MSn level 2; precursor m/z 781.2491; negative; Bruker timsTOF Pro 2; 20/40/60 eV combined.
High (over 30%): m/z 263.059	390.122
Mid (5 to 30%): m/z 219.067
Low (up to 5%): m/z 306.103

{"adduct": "[2M-H]-", "formula": "C19H22ClN3O4", "precursor_ion": "C38H43Cl2N6O8-", "fragments": "390.122 C19H21ClN3O4-"}
